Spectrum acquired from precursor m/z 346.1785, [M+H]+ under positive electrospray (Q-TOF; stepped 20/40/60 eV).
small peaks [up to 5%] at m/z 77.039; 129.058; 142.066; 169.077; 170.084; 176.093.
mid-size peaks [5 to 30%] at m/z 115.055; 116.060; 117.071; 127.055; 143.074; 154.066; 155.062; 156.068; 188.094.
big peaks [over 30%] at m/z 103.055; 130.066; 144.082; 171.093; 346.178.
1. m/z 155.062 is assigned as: C10H7N2+
2. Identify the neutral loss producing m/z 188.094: C10H10N2
3. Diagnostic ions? 77.039 = phenyl
4. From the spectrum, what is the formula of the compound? C19H19N7
5. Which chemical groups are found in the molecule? aniline nitrogen, benzene ring, imidazole, pyrazole, pyrimidine
6. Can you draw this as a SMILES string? Cn1cc(-c2ccccc2CNc2ncnc3c2ncn3C2CC2)cn1
